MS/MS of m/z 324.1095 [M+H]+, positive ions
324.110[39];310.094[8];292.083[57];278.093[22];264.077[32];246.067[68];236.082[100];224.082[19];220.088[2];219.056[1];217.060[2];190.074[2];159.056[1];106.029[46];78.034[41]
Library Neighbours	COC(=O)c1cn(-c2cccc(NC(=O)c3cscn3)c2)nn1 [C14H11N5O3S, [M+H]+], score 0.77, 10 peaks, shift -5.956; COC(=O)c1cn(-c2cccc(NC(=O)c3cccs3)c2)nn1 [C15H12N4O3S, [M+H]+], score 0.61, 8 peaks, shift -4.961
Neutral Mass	323.1018
Formula	C16H13N5O3
Fragments	310.094 C15H12N5O3+; 292.083 C15H10N5O2+; 106.029 C6H4NO+; 78.034 C5H4N+
Groups	ester, amide, methoxy, benzene ring, pyridine
Smiles	COC(=O)c1cn(-c2cccc(NC(=O)c3ccccn3)c2)nn1
Name	methyl 1-[3-(pyridine-2-amido)phenyl]-1H-1,2,3-triazole-4-carboxylate
Instrument	Bruker timsTOF Pro 2
Collision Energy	20 eV
Ccs	180.7
